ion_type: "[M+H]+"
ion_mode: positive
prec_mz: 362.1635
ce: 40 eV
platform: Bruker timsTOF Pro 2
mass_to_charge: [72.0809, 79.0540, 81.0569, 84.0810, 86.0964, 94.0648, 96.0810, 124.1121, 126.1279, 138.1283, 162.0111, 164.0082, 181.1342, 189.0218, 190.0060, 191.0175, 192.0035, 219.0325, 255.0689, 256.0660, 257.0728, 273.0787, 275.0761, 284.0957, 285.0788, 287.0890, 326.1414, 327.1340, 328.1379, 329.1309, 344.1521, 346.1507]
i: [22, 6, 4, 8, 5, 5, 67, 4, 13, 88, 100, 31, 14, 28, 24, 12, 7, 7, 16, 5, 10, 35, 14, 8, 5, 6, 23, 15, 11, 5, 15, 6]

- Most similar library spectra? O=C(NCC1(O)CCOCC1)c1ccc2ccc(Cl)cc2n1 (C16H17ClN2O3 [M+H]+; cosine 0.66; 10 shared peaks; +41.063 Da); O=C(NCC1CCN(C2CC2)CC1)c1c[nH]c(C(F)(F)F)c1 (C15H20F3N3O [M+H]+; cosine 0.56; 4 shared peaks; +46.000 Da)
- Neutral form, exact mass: 361.1557
- Candidate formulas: C19H24ClN3O2 (+1.4 ppm), C14H26F3NO4S (+7.6 ppm), C9H28ClN9S2 (-9.8 ppm); 68 CHNOPSFCl formulas within 10 ppm
- Formula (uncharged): C19H24ClN3O2
- Formula, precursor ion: C19H25ClN3O2+
- Structural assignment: CC(C)N1CCC(O)(CNC(=O)c2ccc3ccc(Cl)cc3n2)CC1
